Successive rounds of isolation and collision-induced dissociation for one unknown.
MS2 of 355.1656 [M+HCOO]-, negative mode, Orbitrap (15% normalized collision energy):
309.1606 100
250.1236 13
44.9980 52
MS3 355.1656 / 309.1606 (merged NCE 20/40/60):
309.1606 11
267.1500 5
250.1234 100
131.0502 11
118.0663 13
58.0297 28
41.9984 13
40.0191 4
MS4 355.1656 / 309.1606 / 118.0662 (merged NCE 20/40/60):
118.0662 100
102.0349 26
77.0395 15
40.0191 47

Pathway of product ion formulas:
C20H23N2O4-, minus CH2O2 gives C19H21N2O2-, minus C11H13NO2 gives C8H8N-
Empirical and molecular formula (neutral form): C19H22N2O2. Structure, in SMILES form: CC(=O)NC(Cc1ccccc1)C(=O)NC(C)c1ccccc1.
